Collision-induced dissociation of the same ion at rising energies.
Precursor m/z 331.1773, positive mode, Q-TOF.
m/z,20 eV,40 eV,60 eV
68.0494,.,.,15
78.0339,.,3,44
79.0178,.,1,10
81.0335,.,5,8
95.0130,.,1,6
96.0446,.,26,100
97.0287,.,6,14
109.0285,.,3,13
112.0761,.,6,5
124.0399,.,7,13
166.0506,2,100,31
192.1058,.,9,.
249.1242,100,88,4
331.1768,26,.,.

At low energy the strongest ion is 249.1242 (C13H17N2O3+), but at high energy 96.0446 (C5H6NO+) outgrows it.
Determine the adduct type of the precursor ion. [M+H]+. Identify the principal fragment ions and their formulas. 249.1242 C13H17N2O3+, 166.0506 C8H8NO3+, 124.0399 C6H6NO2+, 109.0285 C6H5O2+, 97.0287 C5H5O2+, 96.0446 C5H6NO+, 79.0178 C5H3O+, 78.0339 C5H4N+. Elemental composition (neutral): C17H22N4O3. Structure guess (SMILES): CC(=O)NCc1ccc(C(=O)N2CCCC2Cn2cc(C)cn2)o1.
